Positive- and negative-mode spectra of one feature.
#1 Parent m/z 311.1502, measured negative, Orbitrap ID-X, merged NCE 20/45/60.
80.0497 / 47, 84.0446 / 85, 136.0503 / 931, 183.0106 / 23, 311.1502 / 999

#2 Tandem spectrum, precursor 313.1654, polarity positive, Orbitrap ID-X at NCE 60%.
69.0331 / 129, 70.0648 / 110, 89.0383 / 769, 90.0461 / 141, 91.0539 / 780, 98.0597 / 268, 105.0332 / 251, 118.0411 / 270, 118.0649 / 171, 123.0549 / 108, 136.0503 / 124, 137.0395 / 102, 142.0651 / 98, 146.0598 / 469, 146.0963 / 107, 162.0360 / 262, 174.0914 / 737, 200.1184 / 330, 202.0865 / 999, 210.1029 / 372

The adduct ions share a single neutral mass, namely 312.1575 from 311.1502 as [M-H]-, 312.1581 from 313.1654 as [M+H]+.
1. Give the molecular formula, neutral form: C17H20N4O2
2. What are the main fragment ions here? from the [M+H]+ precursor, 202.0865 C12H12NO2+, 174.0914 C11H12NO+, 146.0598 C9H8NO+, 91.0539 C7H7+, 89.0383 C7H5+
3. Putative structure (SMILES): Cc1[nH]nc(NC(=O)c2ccc(CN3CCCC3=O)cc2)c1C
